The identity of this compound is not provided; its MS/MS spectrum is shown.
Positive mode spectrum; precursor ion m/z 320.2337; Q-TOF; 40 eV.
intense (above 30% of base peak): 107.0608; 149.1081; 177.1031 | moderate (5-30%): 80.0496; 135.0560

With [M+H]+ as the ion type, we get M = 320.2337 - 1.0073 = 319.2264.
The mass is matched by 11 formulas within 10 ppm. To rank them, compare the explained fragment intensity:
C18H29N3O2 +1.4 ppm, 100%
C14H25N9 +9.8 ppm, 65%
C11H29N9S -0.8 ppm, 6%
C16H28F3N3 +9.1 ppm, 6%
C13H27F2N7 -10.0 ppm, 6%
Assigning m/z 177.1031 as C10H13N2O+ works for C18H29N3O2; the same peak has no subformula in C14H25N9.
Looks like C18H29N3O2 is the answer: fragments fit, +1.4 ppm, RDBE 6.
Here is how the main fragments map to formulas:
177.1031 C10H13N2O+, loss of C8H17NO
149.1081 C9H13N2+, loss of C9H17NO2
135.0560 C7H7N2O+, loss of C11H23NO
107.0608 C6H7N2+, loss of C12H23NO2
80.0496 C5H6N+, loss of C13H24N2O2
Fragment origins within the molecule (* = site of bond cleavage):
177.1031 *C(=O)c1cnn(CCC)c1C1CC1
149.1081 *c1cnn(CCC)c1C1CC1
Solution: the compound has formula C18H29N3O2 and SMILES CCCn1ncc(C(=O)NCC2CCCC(C)(C)O2)c1C1CC1.
